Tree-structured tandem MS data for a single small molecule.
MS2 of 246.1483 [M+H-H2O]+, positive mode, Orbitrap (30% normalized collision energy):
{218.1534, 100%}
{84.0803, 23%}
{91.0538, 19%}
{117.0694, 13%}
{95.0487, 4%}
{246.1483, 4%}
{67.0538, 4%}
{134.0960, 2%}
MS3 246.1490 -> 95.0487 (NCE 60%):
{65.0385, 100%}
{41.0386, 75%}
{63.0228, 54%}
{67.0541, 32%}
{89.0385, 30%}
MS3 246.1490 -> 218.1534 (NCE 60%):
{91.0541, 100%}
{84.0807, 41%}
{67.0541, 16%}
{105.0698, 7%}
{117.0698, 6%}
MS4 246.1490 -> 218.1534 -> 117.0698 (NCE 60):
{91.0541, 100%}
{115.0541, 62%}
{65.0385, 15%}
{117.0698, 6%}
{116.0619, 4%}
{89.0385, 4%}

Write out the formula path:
C15H20NO2+ -(C9H13NO)-> C6H7O+
C15H20NO2+ -(CO)-> C14H20NO+ -(C5H11NO)-> C9H9+
formula: C15H21NO3
smiles: O=C(O)C1(NC(CO)Cc2ccccc2)CCCC1
